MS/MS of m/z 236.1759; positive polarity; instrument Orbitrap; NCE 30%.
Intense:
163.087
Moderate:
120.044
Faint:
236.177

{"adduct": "[M+H]+", "neutral_mass": "235.1685", "candidate_formulas": "C13H21N3O (+0.7 ppm), C10H22FN3O2 (-4.2 ppm)", "formula": "C13H21N3O", "precursor_ion": "C13H22N3O+", "fragments": "163.087 C9H11N2O+, 120.044 C7H6NO+", "neutral_losses": "C4H11N (diethylamine) to 163.087", "name": "Procainamide", "smiles": "CCN(CC)CCNC(=O)c1ccc(N)cc1"}
